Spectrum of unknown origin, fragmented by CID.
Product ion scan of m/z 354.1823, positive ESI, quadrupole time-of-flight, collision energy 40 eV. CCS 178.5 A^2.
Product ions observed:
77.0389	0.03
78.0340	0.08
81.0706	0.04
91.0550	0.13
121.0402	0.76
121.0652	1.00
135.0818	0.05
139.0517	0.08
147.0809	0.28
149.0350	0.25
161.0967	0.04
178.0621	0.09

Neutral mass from [M+H]+: 354.1823 - 1.0073 = 353.1750 Da.
Candidates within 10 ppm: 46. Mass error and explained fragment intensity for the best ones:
C17H24FN3O4 -0.2 ppm, 100%
C13H23N9OS +1.1 ppm, 100%
C18H28NO4P -1.6 ppm, 100%
C20H23N3O3 +3.1 ppm, 100%
Result: C20H23N3O3 (+3.1 ppm, RDBE 11). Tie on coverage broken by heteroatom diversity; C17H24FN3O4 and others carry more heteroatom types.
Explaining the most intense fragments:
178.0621 C8H8N3O2+, loss of C12H16O
149.0350 C7H5N2O2+, loss of C13H19NO
147.0809 C10H11O+, loss of C10H13N3O2
121.0652 C8H9O+, loss of C12H15N3O2
121.0402 C6H5N2O+, loss of C14H19NO2
91.0550 C7H7+, loss of C13H17N3O3; benzyl/tropylium
78.0340 C5H4N+, loss of C15H20N2O3
Each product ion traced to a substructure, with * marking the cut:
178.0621 *CN(*)C(=O)c1ccc(C(N)=O)cn1
149.0350 *C(=O)c1ccc(C(N)=O)cn1
147.0809 *CCC(*)c1ccc(OC)cc1
121.0652 *C(*)c1ccc(OC)cc1
Identified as COc1ccc(C2CCCCCN2C(=O)c2ccc(C(N)=O)cn2)cc1 (molecular formula C20H23N3O3).
